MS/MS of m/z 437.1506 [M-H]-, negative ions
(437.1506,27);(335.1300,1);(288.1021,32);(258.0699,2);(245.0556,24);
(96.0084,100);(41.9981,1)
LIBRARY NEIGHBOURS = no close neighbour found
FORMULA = C27H22N2O4
PRECURSOR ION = C27H21N2O4-
FRAGMENTS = 288.1021 C19H14NO2-; 245.0556 C12H9N2O4-; 96.0084 C4H2NO2-
GROUPS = amide, imide, methoxy, benzene ring
SMILES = COc1ccc(C(=O)NN2C(=O)C3C4c5ccccc5C(C)(c5ccccc54)C3C2=O)cc1
INSTRUMENT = Orbitrap ID-X
COLLISION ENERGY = NCE 20/45/60 merged
